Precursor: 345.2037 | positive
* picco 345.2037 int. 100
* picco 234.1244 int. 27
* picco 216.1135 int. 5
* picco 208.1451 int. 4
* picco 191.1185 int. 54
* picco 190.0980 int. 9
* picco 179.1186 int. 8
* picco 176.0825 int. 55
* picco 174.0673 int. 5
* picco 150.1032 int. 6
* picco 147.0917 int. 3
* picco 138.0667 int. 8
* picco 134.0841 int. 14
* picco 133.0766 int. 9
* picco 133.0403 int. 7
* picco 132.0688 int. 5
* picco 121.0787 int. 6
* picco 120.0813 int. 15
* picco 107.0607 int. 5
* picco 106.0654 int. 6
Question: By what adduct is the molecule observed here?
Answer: [M+H]+
Question: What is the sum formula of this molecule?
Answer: C17H24N6O2
Question: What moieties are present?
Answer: urea; pyridine; morpholine; pyrazole
Question: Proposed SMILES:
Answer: c1(NC(=O)NCc2ccc(N3CCOC(C)C3)nc2)cnn(CC)c1
Question: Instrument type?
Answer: Bruker timsTOF Pro 2
Question: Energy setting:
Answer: 20/40/60 eV combined
Question: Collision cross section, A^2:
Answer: 195.2
